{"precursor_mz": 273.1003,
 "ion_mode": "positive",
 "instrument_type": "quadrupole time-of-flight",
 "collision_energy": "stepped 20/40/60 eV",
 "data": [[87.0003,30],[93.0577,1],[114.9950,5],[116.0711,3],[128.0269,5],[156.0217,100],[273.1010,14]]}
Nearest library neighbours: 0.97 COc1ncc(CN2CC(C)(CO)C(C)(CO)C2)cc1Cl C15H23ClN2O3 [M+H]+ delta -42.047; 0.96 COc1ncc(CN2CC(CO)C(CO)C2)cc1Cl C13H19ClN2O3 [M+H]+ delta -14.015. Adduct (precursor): [M+H]+. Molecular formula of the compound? C12H17ClN2O3. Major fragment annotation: 156.0217 C7H7ClNO+, 128.0269 C6H7ClN+. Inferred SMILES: COc1ncc(CN2CC(O)CC2CO)cc1Cl.
